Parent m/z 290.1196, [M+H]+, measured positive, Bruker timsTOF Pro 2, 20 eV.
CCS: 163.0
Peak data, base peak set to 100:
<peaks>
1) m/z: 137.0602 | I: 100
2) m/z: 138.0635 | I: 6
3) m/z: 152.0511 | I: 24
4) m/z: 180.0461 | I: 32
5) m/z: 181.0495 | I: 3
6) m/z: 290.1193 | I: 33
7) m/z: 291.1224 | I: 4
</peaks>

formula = C16H16FNO3
fragments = 180.0461 C9H7FNO2+, 152.0511 C8H7FNO+, 137.0602 C8H9O2+
groups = amide; benzene ring; furan; aryl fluoride
smiles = CCc1cc(C)c(C(=O)N2CCOc3ccc(F)cc32)o1
